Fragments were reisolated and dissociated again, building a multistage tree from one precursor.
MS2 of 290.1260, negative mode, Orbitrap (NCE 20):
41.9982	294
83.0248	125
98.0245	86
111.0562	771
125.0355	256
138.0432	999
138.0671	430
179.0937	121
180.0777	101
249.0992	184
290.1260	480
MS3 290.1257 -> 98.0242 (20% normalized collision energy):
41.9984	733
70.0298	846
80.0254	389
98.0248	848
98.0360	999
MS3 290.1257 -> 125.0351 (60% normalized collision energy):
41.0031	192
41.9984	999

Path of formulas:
C13H16N5O3- -(C8H11N3O)-> C5H5N2O2-
{"adduct": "[M-H]-", "formula": "C13H17N5O3", "smiles": "Cc1noc(C)c1NC(=O)Cn1nc2n(c1=O)CCCC2"}
